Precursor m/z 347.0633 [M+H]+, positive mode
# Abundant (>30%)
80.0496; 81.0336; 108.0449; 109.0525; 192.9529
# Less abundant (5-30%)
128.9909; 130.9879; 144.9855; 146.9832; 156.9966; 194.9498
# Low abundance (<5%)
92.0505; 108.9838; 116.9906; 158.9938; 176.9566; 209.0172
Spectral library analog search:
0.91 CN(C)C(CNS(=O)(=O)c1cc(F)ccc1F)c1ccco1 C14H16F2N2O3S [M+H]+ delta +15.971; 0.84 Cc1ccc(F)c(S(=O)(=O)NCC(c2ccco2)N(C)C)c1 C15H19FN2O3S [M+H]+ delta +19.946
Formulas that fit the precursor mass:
C16H20Cl2O2S (-0.2 ppm), C8H15ClF4N2O6 (+1.6 ppm), C14H16ClFN2O3S (+1.7 ppm), C12H20Cl2O7 (-7.5 ppm), C12H16Cl2N6S (+7.5 ppm); 126 CHNOPSFCl formulas within 10 ppm
What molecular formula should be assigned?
C14H16ClFN2O3S
What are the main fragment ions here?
192.9529 C6H3ClFO2S+; 128.9909 C6H3ClF+; 108.0449 C6H6NO+; 81.0336 C5H5O+; 80.0496 C5H6N+
Best-matching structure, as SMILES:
CN(C)C(CNS(=O)(=O)c1ccc(Cl)cc1F)c1ccco1
Instrument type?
Bruker timsTOF Pro 2
CE:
40 eV
Collision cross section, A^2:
172.9
